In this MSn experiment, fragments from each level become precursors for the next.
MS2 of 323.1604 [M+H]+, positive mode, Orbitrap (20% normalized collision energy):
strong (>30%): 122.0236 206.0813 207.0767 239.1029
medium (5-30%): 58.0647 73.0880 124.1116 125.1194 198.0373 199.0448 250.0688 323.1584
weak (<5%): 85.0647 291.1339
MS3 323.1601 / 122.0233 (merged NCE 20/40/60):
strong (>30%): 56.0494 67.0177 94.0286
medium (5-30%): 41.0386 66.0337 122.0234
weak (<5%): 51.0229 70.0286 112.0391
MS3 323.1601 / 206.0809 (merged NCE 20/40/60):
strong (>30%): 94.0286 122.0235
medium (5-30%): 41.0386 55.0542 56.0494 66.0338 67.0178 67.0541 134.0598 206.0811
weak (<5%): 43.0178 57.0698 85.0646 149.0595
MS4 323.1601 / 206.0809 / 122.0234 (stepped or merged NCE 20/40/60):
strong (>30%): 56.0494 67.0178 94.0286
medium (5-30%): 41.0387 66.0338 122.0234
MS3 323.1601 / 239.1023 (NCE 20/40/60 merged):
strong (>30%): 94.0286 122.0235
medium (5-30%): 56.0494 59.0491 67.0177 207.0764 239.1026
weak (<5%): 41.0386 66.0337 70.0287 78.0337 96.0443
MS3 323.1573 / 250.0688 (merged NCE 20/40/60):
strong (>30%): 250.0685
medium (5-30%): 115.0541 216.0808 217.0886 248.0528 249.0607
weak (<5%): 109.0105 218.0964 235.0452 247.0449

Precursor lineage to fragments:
C16H23N2O5+, minus C10H19NO3 gives C6H4NO2+
C16H23N2O5+, minus C5H11NO2 gives C11H12NO3+, minus C5H8O gives C6H4NO2+
C16H23N2O5+, minus C5H8O gives C11H15N2O4+
- Deduce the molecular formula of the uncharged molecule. C16H22N2O5
- Inferred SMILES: COC(=O)CCCNC(=O)c1ccnc(OC2CCOCC2)c1
